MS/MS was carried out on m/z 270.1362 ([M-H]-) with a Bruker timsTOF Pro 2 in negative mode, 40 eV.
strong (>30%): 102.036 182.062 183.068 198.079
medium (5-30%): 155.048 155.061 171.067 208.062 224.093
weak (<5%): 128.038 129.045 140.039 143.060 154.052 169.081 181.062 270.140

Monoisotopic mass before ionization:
271.1433
Composition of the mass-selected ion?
C14H16N5O-
Write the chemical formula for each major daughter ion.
224.093 C12H10N5-, 208.062 C11H6N5-, 198.079 C10H8N5-, 183.068 C10H7N4-, 171.067 C9H7N4-
Deduce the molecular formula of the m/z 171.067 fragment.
C9H7N4-
If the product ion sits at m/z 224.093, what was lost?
C2H6O
Formula:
C14H17N5O
Rings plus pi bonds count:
9
Functional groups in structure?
alcohol; benzene ring
Putative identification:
3-({3-methyl-[1,2,4]triazolo[3,4-a]phthalazin-6-yl}amino)butan-1-ol
Structure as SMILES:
Cc1nnc2c3ccccc3c(NC(C)CCO)nn12
